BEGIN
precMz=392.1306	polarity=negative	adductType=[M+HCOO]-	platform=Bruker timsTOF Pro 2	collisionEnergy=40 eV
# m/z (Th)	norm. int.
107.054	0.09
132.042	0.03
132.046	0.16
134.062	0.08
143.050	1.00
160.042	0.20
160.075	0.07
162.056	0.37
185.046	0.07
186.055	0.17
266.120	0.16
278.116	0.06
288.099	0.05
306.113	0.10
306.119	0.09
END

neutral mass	347.1333
precursor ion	C20H20F2NO5-
fragments	306.113 C19H16NO3-, 186.055 C11H8NO2-, 162.056 C9H8NO2-, 143.050 C10H7O-, 132.046 C5H7FNO2-
formula	C19H19F2NO3
rdbe	10
groups	amide, alcohol, benzene ring
smiles	FC(F)C1Oc2ccccc2CC1C(=O)NCc1cccc(CO)c1
